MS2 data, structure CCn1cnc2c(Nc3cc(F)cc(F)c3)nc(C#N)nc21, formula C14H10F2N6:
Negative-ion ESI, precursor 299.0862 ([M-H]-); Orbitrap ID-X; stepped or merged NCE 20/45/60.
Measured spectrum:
peaks <- data.frame(MZ = c(131.0235, 153.0266, 171.0421, 177.0266, 216.0247, 243.0354, 269.0384, 270.0462, 271.0540, 272.0744, 283.0540, 284.0617, 299.0850),
  rel_int = c(23, 103, 44, 26, 22, 80, 199, 138, 96, 32, 33, 44, 999))
